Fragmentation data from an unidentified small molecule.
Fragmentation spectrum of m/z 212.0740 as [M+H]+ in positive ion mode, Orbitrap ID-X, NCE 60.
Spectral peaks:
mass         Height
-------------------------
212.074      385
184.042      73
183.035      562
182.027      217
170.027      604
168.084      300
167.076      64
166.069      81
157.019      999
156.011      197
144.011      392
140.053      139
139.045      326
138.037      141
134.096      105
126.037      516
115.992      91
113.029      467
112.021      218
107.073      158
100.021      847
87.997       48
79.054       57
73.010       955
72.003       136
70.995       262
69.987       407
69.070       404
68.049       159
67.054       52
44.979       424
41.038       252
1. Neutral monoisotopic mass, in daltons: 211.0667
2. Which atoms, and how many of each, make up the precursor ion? C10H14NO2S+
3. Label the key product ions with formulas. 170.027 C7H8NO2S+; 157.019 C6H7NO2S+; 100.021 C4H6NS+
4. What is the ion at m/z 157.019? C6H7NO2S+
5. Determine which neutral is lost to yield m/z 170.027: C3H6
6. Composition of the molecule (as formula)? C10H13NO2S
7. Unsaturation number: 5
8. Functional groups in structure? carboxylic acid; thiazole
9. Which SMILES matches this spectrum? Cc1nc(C2CCCC2)sc1C(=O)O
